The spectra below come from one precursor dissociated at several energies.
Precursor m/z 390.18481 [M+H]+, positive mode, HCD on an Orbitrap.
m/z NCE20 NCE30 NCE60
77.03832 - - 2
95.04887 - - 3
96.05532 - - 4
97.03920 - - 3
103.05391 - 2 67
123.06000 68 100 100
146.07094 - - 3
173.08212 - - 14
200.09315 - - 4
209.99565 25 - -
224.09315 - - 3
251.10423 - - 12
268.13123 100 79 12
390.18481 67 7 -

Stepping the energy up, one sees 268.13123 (C13H14N7+) lose its lead to 123.06000 (C8H8F+).
{"fragments": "268.13123 C13H14N7+, 251.10423 C13H11N6+, 173.08212 C9H9N4+, 123.06000 C8H8F+, 103.05391 C8H7+", "formula": "C21H20FN7", "smiles": "CC(Nc1cc(-c2cnn(C)c2)cc(Nc2cnccn2)n1)c1ccc(F)cc1", "name": "ilginatinib"}
